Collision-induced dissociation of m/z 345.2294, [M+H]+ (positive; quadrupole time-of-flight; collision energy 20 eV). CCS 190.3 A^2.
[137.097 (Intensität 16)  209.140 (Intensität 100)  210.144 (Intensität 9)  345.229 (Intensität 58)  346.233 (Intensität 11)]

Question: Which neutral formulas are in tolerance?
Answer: C12H28N10S (+0.6 ppm), C17H33N2O3P (-2.2 ppm), C19H28N4O2 (+2.6 ppm); 22 CHNOPSFCl formulas within 10 ppm
Question: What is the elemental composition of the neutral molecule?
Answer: C19H28N4O2
Question: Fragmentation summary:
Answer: 209.140 C10H17N4O+; 137.097 C9H13O+
Question: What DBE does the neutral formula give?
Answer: 8
Question: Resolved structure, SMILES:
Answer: COC1CC(c2nc(C3CC3)n[nH]2)N(C(=O)C=C2CCC(C)CC2)C1
